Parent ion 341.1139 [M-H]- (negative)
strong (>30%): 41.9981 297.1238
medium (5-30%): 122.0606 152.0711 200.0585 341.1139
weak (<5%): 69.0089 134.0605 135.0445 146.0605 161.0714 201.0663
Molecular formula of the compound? C18H18N2O5
Q: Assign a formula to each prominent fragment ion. 297.1238 C17H17N2O3-, 200.0585 C11H8N2O2-, 41.9981 CNO-
Detected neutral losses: CO2 (carbon dioxide) to 297.1238
Proposed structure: O=C(NC(C(=O)O)c1ccc2c(c1)CCO2)c1noc2c1CCCC2
Which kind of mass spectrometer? Orbitrap ID-X
CE: 15% (normalized)
